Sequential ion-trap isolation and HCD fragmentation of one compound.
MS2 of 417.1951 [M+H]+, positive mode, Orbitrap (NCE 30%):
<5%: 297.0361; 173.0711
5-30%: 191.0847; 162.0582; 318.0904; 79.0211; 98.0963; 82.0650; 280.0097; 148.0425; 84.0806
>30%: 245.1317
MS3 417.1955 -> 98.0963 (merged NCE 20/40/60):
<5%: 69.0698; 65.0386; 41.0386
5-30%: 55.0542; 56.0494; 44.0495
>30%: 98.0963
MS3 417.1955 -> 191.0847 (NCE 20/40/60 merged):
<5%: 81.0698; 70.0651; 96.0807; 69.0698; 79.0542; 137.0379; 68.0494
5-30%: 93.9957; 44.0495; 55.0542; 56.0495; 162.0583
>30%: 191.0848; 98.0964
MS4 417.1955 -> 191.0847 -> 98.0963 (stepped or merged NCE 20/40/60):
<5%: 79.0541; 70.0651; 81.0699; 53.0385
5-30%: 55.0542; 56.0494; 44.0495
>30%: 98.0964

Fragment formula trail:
C21H29N4O3S+ -(C15H17N3O3S)-> C6H12N+
C21H29N4O3S+ -(C14H14N2O)-> C7H15N2O2S+ -(CH3NO2S)-> C6H12N+
Question: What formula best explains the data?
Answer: C21H28N4O3S
Question: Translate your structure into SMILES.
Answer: O=S(=O)(N1CCCCCC1)N1CCC(COc2ccc(-c3ccccc3)nn2)C1
